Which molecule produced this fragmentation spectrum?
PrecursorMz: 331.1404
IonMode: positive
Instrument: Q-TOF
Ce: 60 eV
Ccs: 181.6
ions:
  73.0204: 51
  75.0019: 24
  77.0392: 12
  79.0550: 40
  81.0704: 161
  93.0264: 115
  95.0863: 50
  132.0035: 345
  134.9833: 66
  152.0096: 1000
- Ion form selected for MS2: [M+H]+
- what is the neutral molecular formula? C14H20F2N4OS
- Assigned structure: CC1(C)C2CCC1(C)C(NC(=O)Nc1nnc(C(F)F)s1)C2
